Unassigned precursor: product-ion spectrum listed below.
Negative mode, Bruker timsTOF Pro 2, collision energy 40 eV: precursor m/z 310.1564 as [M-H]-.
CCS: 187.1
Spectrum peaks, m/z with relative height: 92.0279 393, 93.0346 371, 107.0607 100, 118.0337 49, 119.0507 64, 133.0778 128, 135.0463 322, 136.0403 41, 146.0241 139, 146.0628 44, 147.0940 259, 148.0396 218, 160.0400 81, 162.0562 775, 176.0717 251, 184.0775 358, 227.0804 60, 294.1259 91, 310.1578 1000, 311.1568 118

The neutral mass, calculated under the [M-H]- assumption, is 310.1564 + 1.0073 = 311.1637 Da.
At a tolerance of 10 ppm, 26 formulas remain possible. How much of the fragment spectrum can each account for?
C18H21N3O2 +1.0 ppm, 96%
C11H21N9S -1.2 ppm, 92%
C15H22FN3O3 -2.7 ppm, 94%
C8H22FN9OS -4.9 ppm, 94%
C10H26ClN7S -7.1 ppm, 88%
Preferred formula C18H21N3O2 -- +1.0 ppm, RDBE 10, strongest fragment support.
Given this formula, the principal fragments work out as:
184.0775 C12H10NO-, loss of C6H10N2O
176.0717 C10H10NO2-, loss of C8H10N2
162.0562 C9H8NO2-, loss of C9H12N2
148.0396 C8H6NO2-, loss of C10H14N2
147.0940 C9H11N2-, loss of C9H9NO2
135.0463 C8H7O2-, loss of C10H13N3
93.0346 C6H5O-, loss of C12H15N3O
Substructures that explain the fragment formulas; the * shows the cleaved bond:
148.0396 *CN(*)C(=O)c1cccc(O)c1
93.0346 *c1cccc(O)c1
Compound: Cc1cccc(N2CCN(C(=O)c3cccc(O)c3)C(C)C2)n1; Formula: C18H21N3O2
